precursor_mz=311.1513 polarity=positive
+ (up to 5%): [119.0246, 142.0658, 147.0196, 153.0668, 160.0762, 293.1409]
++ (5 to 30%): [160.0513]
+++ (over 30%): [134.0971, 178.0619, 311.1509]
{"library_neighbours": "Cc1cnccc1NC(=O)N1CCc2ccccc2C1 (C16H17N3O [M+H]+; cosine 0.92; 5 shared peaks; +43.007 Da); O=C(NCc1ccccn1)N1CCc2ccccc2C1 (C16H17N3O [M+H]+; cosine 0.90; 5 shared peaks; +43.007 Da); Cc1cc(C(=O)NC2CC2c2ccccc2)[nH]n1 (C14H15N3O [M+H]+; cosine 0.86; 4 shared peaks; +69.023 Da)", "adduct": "[M+H]+", "candidate_formulas": "C12H21F3N4S (+0.4 ppm), C17H18N4O2 (+3.4 ppm), C13H23FO7 (+4.0 ppm), C15H28Cl2O2 (-8.4 ppm); 32 CHNOPSFCl formulas within 10 ppm", "formula": "C17H18N4O2", "fragments": "178.0619 C8H8N3O2+, 160.0762 C10H10NO+, 160.0513 C8H6N3O+, 134.0971 C9H12N+", "smiles": "CNC(=O)c1cccc(NC(=O)N2CCc3ccccc3C2)n1", "name": "N-[6-(methylcarbamoyl)pyridin-2-yl]-1,2,3,4-tetrahydroisoquinoline-2-carboxamide", "instrument": "Bruker timsTOF Pro 2", "collision_energy": "20 eV", "ccs": "178.3"}
